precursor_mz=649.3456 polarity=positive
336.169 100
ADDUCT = [2M+Na]+
FORMULA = C18H23N3O2
FRAGMENTS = 336.169 C18H23N3NaO2+
RDBE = 9
INSTRUMENT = Bruker timsTOF Pro 2
COLLISION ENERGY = 40 eV
CCS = 245.1
